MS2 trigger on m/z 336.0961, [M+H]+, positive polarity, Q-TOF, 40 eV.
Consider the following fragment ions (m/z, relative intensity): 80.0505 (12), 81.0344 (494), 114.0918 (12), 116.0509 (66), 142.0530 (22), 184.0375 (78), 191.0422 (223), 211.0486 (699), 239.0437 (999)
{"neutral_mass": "335.0882", "fragments": "239.0437 C11H6F3N2O+; 211.0486 C10H6F3N2+", "formula": "C16H12F3N3O2", "smiles": "O=C(NCc1ccoc1)c1cccc(-n2nccc2C(F)(F)F)c1"}
